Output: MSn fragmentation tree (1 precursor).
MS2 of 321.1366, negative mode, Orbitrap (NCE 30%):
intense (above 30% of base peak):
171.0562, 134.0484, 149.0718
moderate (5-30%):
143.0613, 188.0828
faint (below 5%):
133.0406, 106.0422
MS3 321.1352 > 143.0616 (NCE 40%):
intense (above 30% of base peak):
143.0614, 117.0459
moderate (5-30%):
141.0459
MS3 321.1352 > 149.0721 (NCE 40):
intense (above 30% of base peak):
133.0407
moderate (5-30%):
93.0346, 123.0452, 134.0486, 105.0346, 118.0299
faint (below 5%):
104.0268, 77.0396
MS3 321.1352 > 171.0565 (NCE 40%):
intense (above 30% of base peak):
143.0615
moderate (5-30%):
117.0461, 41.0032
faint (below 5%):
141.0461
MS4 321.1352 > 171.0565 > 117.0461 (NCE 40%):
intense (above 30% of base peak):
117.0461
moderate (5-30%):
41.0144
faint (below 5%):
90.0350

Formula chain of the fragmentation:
C18H17N4O2- -(C9H10N2O2)-> C9H7N2-
C18H17N4O2- -(C10H8N2O)-> C8H9N2O-
C18H17N4O2- -(C8H10N2O)-> C10H7N2O- -(C3H2O)-> C7H5N2-
What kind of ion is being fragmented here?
[M-H]-
Chemical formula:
C18H18N4O2
Structure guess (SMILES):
COc1ccc(C=NNC(=O)CCc2nc3ccccc3[nH]2)cc1
Q: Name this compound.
3-(1H-benzimidazol-2-yl)-N'-(4-methoxybenzylidene)propanohydrazide
